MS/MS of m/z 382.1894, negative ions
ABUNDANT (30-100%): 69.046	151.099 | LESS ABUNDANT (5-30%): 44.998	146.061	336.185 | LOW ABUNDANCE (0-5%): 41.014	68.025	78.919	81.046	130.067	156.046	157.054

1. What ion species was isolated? [M+HCOO]-
2. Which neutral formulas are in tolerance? C16H24FN5O2 (-0.6 ppm), C11H25ClFN9 (+1.9 ppm), C17H28N3O2P (-2.1 ppm), C19H23N5O (+2.8 ppm); 12 CHNOPSFCl formulas within 5 ppm
3. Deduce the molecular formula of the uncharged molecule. C19H23N5O
4. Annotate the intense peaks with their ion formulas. 336.185 C19H22N5O-, 151.099 C7H11N4-, 130.067 C9H8N-
5. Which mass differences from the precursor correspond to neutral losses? CH2O2 (formic acid from the adduct) to 336.185
6. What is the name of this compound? 1-[2-(4-ETHYL-4H-1,2,4-TRIAZOL-3-YL)PIPERIDIN-1-YL]-2-(1H-INDOL-3-YL)ETHAN-1-ONE
7. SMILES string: c12ccccc1c(CC(=O)N1CCCCC1c1nncn1CC)c[nH]2
8. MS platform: Orbitrap ID-X
9. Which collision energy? 60% (normalized)
